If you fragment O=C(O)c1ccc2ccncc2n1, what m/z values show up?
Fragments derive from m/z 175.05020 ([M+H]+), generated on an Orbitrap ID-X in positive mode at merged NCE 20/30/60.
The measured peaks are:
#m/z,I(rel)
175.05032,27
147.05551,3
131.06027,100
129.04499,3
105.04485,2
104.04957,24
96.04445,16
95.04920,10
78.03383,4
77.03859,4
51.02294,3
